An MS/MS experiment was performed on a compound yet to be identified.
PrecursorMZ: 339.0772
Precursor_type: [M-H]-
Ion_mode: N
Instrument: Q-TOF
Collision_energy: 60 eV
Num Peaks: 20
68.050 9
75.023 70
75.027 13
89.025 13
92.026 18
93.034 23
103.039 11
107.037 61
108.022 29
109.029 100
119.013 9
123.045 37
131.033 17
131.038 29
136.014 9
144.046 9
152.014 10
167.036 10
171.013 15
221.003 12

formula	C13H16N4O5S
smiles	CCn1nncc1CNS(=O)(=O)c1ccc(C(=O)O)c(OC)c1
